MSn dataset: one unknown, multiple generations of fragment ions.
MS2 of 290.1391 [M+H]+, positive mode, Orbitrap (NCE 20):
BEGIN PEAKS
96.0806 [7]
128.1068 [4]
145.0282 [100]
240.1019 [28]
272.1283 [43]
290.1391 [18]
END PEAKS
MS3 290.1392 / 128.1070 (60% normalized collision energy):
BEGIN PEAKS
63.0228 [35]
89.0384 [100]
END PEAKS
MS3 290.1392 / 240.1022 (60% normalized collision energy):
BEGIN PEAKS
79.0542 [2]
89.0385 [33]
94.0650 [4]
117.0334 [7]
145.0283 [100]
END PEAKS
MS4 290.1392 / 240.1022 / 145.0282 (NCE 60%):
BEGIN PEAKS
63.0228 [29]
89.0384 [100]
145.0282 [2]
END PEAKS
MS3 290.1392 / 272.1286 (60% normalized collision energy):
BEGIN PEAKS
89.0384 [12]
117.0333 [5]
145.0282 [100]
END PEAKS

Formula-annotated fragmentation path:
C16H20NO4+, minus C9H6O3 gives C7H14NO+
C16H20NO4+, minus CH6O2 gives C15H14NO2+, minus C6H9N gives C9H5O2+
C16H20NO4+, minus H2O gives C16H18NO3+
formula: C16H19NO4
smiles: COCC1(O)CCN(C(=O)c2coc3ccccc23)CC1
